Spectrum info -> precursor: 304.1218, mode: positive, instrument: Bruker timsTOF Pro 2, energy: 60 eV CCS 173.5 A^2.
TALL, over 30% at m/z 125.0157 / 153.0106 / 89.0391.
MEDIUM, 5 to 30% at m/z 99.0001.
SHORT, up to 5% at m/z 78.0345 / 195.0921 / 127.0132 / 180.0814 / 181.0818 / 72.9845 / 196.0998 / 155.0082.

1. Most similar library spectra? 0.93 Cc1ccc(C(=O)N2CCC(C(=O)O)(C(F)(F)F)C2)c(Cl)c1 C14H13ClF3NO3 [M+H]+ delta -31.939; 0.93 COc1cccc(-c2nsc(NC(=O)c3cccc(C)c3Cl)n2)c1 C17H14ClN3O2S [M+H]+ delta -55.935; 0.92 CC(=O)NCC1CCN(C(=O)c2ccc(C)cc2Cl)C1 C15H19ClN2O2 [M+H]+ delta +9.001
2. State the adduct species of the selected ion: [M+H]+
3. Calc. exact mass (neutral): 303.1138
4. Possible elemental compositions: C16H18ClN3O (+2.3 ppm), C12H24Cl2FNO2 (-7.6 ppm), C11H15F6N3 (-8.2 ppm), C17H13N5O (+8.3 ppm); 37 CHNOPSFCl formulas within 10 ppm
5. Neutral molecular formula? C16H18ClN3O
6. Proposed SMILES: Cc1ccc(C(=O)Nc2cc(CN(C)C)ccn2)c(Cl)c1
